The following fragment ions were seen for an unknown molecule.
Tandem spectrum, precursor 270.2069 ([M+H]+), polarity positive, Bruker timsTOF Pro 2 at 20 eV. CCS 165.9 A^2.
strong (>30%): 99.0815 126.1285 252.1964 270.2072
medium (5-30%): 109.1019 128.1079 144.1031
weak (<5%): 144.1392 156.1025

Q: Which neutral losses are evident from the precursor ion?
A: H2O (water) to 252.1964
Q: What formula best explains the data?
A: C15H27NO3
Q: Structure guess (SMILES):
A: O1C(C)CC(C)C1C(=O)NCC(O)C1CCCCC1
